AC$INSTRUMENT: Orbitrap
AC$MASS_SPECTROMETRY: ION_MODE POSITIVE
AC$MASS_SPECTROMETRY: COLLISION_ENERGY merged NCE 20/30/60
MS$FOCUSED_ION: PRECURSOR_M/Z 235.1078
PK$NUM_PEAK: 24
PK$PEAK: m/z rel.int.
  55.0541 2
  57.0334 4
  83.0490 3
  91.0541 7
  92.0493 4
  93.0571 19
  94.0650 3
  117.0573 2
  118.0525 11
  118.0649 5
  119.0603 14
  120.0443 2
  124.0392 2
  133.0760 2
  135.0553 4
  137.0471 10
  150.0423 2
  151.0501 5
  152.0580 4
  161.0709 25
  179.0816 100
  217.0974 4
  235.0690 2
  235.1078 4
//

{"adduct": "[M+H]+", "formula": "C12H14N2O3", "smiles": "CC1Nc2ccc(C(=O)O)cc2NC(=O)C1C"}
